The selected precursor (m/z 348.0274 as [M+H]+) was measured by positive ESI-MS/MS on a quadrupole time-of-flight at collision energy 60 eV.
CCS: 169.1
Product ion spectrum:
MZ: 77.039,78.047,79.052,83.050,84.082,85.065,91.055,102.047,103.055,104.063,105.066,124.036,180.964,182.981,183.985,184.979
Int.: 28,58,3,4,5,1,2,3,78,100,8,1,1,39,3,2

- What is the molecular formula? C13H18BrNO3S
- Putative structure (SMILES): Cc1cc(S(=O)(=O)NCC2CCCO2)c(C)cc1Br
